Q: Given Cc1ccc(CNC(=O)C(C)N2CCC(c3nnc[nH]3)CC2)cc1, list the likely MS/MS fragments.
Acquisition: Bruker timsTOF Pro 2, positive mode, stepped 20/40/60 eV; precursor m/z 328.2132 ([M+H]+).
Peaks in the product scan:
strong (>30%): 179.1297 [C9H15N4+] 328.2136 [C18H26N5O+]
medium (5-30%): 122.0716 [C6H8N3+] 110.0967 [C7H12N+] 136.0873 [C7H10N3+]
weak (<5%): 108.0560 [C5H6N3+] 105.0702 [C8H9+] 151.1235 [C9H15N2+]
